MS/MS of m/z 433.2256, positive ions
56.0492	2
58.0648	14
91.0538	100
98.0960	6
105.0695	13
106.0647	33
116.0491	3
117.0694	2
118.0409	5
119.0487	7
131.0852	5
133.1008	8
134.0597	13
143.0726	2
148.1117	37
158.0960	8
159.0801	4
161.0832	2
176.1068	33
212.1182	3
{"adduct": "[M+H]+", "formula": "C22H32N4O3S", "fragments": "176.1068 C11H14NO+; 148.1117 C10H14N+; 91.0538 C7H7+", "diagnostic_ions": "91.0538 = benzyl/tropylium", "smiles": "Cc1nn(Cc2ccc(C(=O)NC(C)C)cc2)c(C)c1S(=O)(=O)N1CCC(C)CC1", "name": "4-({3,5-DIMETHYL-4-[(4-METHYLPIPERIDIN-1-YL)SULFONYL]-1H-PYRAZOL-1-YL}METHYL)-N-(PROPAN-2-YL)BENZAMIDE", "instrument": "Orbitrap ID-X", "collision_energy": "NCE 60%"}
